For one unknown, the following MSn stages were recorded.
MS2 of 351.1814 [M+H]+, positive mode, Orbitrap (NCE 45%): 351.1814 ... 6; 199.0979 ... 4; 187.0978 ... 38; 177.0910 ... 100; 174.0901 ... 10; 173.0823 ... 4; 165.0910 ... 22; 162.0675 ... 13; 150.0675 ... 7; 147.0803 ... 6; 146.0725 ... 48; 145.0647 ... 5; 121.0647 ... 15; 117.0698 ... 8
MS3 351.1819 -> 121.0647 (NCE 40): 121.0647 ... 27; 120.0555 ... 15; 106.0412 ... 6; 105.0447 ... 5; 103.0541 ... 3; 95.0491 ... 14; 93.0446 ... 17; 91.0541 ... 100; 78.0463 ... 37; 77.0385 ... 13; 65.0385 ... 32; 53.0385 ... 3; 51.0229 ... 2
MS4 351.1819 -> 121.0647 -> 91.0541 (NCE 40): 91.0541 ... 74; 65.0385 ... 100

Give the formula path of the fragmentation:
C20H23N4O2+ -(C12H14N4O)-> C8H9O+ -(CH2O)-> C7H7+
{"formula": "C20H22N4O2", "smiles": "COc1cc2c(cc1OC)CN(c1nccn3nc(C4CC4)cc13)CC2"}
